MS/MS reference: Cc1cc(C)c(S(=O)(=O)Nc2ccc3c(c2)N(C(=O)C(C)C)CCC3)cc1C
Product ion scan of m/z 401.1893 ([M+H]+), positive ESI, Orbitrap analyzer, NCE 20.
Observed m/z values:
strong (>30%): 401.189 [C22H29N2O3S+]
medium (5-30%): 331.147 [C18H23N2O2S+] 217.134 [C13H17N2O+]
weak (<5%): 218.142 [C13H18N2O+] 147.092 [C9H11N2+]
